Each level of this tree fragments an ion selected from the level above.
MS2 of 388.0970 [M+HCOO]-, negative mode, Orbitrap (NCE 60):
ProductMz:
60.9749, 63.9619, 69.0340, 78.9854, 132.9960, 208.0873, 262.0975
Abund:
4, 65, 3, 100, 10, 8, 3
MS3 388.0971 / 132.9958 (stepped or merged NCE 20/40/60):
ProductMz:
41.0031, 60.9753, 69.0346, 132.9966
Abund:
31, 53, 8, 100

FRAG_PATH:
C18H18N3O5S-, minus C14H13N3O2 gives C4H5O3S-
{"formula": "C17H17N3O3S", "smiles": "c1cc(NC(=O)CCS(C)(=O)=O)ccc1-n1cnc2ccccc21"}
